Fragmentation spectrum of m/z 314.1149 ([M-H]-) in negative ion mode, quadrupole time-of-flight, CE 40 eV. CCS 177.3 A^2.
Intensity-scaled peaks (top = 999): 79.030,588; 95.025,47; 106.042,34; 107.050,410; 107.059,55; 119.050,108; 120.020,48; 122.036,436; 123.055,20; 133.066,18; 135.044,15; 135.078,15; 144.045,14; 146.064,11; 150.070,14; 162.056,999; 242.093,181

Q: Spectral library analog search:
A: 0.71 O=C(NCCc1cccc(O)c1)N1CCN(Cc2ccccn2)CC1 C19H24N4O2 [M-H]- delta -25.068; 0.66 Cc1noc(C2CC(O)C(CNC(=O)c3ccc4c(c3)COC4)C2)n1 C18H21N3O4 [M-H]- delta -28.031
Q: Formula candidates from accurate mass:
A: C16H17N3O4 (+0.9 ppm), C10H26N3O2PS2 (+5.6 ppm), C15H20F2NO2P (+7.0 ppm), C12H23ClFNO5 (-8.6 ppm); 44 CHNOPSFCl formulas within 10 ppm
Q: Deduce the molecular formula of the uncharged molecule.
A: C16H17N3O4
Q: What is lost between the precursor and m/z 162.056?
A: C7H8N2O2
Q: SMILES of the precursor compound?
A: CCOc1cccc(CCNC(=O)c2cnc(C(=O)O)cn2)c1
